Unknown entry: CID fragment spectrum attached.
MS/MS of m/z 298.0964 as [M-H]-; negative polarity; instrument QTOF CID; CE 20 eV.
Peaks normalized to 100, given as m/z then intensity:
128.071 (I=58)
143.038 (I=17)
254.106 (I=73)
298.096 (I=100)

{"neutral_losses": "CO2 (carbon dioxide) to 254.106", "formula": "C13H18ClN3O3", "smiles": "Cc1nn(CC(=O)N2CCCC(C(=O)O)C2)c(C)c1Cl"}
